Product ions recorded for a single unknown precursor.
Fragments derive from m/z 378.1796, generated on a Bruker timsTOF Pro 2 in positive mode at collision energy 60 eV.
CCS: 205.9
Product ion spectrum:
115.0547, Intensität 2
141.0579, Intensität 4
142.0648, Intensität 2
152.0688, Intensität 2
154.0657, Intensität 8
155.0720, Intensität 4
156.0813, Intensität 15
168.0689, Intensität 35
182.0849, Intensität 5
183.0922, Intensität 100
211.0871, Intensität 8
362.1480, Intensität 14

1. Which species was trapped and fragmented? [M+H]+
2. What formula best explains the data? C20H22F3N3O
3. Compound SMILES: CN(C)c1ccc(-c2cncc(C(=O)N3CCC(C(F)(F)F)CC3)c2)cc1
